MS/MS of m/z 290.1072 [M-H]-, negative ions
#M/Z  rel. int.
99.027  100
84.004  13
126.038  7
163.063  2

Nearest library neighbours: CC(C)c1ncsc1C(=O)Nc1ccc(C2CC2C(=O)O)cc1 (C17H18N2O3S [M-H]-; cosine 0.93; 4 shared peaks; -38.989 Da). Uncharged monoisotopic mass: 291.1154. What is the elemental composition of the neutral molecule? C13H17N5OS. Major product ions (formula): 126.038 C6H8NS-. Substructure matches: amide; thiazole. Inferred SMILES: CC(C)c1ncsc1C(=O)Nc1nnc2n1CCCC2. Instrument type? Bruker timsTOF Pro 2. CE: 40 eV. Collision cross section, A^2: 173.8.
